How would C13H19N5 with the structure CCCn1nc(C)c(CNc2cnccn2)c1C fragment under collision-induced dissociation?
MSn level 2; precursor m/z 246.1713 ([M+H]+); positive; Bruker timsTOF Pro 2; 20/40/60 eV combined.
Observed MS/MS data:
151.1241:100[C9H15N2+] 109.0768:41[C6H9N2+] 139.1238:37[C8H15N2+] 246.1719:24[C13H20N5+] 108.0565:11[C5H6N3+] 97.0774:10[C5H9N2+] 82.0659:5 96.0819:3 79.0301:3[C4H3N2+] 123.0928:3[C7H11N2+] 94.0660:2[C6H8N+]
